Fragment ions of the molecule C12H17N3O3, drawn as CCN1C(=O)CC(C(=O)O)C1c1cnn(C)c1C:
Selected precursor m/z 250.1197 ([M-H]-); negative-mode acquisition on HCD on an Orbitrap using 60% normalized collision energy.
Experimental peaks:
55.0185|49 (C3H3O-); 98.0605|100 (C5H8NO-); 120.0688|99 (C7H8N2-)
